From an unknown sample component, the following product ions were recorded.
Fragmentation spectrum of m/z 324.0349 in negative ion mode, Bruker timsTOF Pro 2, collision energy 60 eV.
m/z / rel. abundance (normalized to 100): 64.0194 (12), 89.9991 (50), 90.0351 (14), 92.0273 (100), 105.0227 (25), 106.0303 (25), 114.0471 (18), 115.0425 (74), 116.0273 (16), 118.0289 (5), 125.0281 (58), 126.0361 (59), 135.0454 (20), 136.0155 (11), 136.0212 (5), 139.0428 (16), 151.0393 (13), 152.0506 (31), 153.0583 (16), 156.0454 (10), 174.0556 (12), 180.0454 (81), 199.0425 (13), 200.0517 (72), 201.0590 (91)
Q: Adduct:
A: [M-H]-
Q: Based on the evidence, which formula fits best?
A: C14H12FNO5S
Q: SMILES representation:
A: c1cc(S(=O)(=O)Nc2cc(O)cc(F)c2)ccc1C(=O)OC
